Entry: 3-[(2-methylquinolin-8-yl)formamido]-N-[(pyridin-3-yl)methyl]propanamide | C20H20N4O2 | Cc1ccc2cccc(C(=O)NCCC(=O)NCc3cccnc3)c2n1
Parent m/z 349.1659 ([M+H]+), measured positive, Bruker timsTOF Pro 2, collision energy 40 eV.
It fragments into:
#质荷比,相对强度
170.0606,1.00
142.0657,0.14
115.0547,0.05
169.0770,0.03
163.0874,0.03
92.0499,0.02
199.0872,0.02
Ion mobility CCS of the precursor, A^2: 181.4
